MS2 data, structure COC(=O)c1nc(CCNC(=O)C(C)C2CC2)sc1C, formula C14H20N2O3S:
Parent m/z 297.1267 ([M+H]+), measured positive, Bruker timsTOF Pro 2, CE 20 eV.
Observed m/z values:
152.0169/40[C7H6NOS+]  184.0433/100[C8H10NO2S+]  195.0227/30[C8H7N2O2S+]  201.0700/8[C8H13N2O2S+]  227.0492/18[C9H11N2O3S+]  265.1012/8[C13H17N2O2S+]  279.1166/4[C14H19N2O2S+]  297.1275/14[C14H21N2O3S+]
